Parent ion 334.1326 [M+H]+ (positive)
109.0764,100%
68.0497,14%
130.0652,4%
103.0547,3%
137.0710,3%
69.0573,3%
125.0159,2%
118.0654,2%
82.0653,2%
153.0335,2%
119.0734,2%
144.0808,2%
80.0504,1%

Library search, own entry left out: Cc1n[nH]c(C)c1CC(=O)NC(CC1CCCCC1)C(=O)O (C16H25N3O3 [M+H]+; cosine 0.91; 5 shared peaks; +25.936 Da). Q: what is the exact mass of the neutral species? 333.1244. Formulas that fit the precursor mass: C9H22Cl2FN7O (+1.9 ppm), C17H20ClN3O2 (+2.8 ppm), C12H26ClFNO4P (-5.6 ppm), C18H23NOS2 (+9.7 ppm); 57 CHNOPSFCl formulas within 10 ppm. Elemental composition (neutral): C17H20ClN3O2. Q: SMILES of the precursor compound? Cc1n[nH]c(C)c1CC(=O)N1CCOC(c2ccc(Cl)cc2)C1. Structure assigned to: 1-[(2R)-2-(4-chlorophenyl)morpholin-4-yl]-2-(3,5-dimethyl-1H-pyrazol-4-yl)ethan-1-one. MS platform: Bruker timsTOF Pro 2. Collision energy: 60 eV. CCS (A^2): 187.6.
